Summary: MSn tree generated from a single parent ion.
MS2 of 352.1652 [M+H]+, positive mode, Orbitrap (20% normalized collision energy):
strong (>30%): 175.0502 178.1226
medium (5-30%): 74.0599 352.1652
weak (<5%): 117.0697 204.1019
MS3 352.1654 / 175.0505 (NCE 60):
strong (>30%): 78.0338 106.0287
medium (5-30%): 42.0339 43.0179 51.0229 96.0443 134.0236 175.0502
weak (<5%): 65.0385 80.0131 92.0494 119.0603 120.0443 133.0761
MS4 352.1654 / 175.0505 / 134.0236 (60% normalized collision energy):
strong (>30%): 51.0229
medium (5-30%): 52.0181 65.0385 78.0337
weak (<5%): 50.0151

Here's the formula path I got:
C20H22N3O3+, minus C11H15NO gives C9H7N2O2+, minus C2H3N gives C7H4NO2+
formula	C20H21N3O3
smiles	Cc1nc2cc(NC(=O)N3CCOC(Cc4ccccc4)C3)ccc2o1
